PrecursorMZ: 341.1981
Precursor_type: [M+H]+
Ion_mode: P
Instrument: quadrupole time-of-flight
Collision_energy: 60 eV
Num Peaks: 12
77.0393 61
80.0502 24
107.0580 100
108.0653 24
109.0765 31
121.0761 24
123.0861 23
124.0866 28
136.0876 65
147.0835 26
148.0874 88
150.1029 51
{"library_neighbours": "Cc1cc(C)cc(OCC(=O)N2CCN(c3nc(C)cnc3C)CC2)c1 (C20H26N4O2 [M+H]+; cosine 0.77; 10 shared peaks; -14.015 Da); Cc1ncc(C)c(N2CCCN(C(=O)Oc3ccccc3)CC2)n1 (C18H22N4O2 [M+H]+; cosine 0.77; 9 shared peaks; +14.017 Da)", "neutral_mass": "340.1899", "formula": "C19H24N4O2", "fragments": "150.1029 C8H12N3+, 148.0874 C8H10N3+, 136.0876 C7H10N3+, 109.0765 C6H9N2+, 77.0393 C6H5+", "smiles": "Cc1cnc(C)c(N2CCCN(C(=O)COc3ccccc3)CC2)n1"}
